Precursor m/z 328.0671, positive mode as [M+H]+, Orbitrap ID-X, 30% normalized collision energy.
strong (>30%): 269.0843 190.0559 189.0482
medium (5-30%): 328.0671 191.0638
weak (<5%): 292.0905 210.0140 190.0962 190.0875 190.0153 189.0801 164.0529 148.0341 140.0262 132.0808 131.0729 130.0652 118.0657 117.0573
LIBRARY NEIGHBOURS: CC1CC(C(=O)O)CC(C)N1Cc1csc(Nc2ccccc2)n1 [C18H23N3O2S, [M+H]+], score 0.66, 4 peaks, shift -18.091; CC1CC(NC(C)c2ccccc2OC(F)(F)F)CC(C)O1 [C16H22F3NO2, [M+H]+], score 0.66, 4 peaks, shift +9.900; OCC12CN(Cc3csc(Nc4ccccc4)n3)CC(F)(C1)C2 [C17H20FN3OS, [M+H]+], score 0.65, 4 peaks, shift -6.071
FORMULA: C17H14ClN3S
SMILES: Cc1csc(=NN=Cc2ccccc2Cl)n1-c1ccccc1
